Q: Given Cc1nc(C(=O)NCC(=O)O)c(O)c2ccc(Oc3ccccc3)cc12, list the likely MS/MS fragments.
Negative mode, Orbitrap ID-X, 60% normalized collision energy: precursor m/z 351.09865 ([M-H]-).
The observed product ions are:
{250.08653, 0.12}
{230.06887, 0.03}
{201.04242, 0.02}
{173.04742, 1.00}
{172.03972, 0.27}
{145.05265, 0.08}
{145.02884, 0.03}
{112.00347, 0.03}
{93.03405, 0.05}
{41.99808, 0.03}
